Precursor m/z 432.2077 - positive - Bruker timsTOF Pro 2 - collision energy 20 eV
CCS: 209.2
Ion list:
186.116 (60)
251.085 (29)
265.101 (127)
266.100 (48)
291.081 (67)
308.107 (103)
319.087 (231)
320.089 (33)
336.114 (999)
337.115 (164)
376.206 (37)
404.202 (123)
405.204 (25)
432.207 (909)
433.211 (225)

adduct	[M+H]+
formula	C21H29N5O3S
smiles	Cc1c(C(=O)NC2CCCCCC2)nnn1-c1cccc2c1CCN(S(C)(=O)=O)C2
